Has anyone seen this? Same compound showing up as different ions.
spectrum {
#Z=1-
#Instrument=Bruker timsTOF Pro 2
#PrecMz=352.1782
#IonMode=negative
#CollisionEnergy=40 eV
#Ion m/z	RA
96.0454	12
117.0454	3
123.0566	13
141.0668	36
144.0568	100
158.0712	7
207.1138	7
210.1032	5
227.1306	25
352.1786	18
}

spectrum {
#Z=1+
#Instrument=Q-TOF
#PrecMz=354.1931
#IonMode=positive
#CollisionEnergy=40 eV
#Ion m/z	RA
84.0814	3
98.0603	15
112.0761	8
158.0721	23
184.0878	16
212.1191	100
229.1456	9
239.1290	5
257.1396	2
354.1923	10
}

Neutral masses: 353.1855 from 352.1782 as [M-H]-; 353.1858 from 354.1931 as [M+H]+.
Formula: C19H23N5O2
Fragments: from the [M+H]+ precursor, 229.1456 C13H17N4+; 212.1191 C13H14N3+; 184.0878 C11H10N3+; 158.0721 C9H8N3+; 98.0603 C5H8NO+
Smiles: c1cccc2nc(N3CCCC(NC(=O)C4CCCC(=O)N4)C3)cnc12
